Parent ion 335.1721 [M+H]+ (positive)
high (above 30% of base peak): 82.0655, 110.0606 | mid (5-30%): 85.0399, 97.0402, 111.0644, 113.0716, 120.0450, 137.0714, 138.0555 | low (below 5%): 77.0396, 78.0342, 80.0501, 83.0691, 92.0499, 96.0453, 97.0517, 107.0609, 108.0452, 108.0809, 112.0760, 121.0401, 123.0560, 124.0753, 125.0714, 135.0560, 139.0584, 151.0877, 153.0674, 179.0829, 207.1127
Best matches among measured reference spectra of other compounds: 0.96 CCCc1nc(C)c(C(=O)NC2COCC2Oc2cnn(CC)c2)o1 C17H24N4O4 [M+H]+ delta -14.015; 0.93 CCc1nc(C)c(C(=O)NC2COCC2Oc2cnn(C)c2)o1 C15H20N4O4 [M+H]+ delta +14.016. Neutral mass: 334.1641. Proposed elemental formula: C16H22N4O4. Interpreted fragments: 138.0555 C7H8NO2+, 137.0714 C7H9N2O+, 113.0716 C5H9N2O+, 110.0606 C6H8NO+, 82.0655 C5H8N+. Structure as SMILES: CCc1nc(C)c(C(=O)NC2COCC2Oc2cnn(CC)c2)o1. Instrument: Bruker timsTOF Pro 2. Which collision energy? 60 eV. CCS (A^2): 180.6.
